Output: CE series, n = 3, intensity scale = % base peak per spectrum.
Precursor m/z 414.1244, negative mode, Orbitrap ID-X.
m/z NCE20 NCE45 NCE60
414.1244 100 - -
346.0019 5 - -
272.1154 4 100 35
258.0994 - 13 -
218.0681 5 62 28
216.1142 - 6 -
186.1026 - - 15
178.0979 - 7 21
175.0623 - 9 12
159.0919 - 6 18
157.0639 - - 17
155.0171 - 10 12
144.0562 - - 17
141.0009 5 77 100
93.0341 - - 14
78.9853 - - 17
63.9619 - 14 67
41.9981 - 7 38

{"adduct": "[M-H]-", "formula": "C19H21N5O4S", "smiles": "CCC(CS(=O)(=O)c1ccccc1)NC(=O)c1cnn(-c2ccc(=O)[nH]n2)c1C"}
